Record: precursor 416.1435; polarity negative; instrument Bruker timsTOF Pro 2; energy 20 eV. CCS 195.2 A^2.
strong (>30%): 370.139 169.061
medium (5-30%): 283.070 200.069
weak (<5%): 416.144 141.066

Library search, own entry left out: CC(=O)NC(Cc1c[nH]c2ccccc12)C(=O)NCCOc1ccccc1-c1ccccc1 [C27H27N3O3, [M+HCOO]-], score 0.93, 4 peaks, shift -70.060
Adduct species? [M+HCOO]-
Predicted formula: C17H20F3N3O3
Formula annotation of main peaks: 370.139 C17H19F3N3O3-; 283.070 C13H10F3N2O2-; 200.069 C10H9F3N-; 169.061 C7H9N2O3-
Losses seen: CH2O2 (formic acid from the adduct) to 370.139
Propose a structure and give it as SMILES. O=C(NCC(=O)N1CCOCC1)NC1CC1c1ccccc1C(F)(F)F
